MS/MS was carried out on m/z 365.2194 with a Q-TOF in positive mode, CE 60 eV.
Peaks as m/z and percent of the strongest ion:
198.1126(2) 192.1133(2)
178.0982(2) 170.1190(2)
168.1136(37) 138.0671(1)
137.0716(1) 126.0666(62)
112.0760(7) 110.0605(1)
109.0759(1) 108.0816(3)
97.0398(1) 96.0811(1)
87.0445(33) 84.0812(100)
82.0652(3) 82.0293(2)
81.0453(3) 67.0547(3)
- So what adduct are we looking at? [M+H]+
- Anyone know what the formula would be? C18H28N4O4
- Connectivity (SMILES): CC(C)N(C)c1cnn(C2CCCN(C(=O)C3COCCO3)C2)c(=O)c1
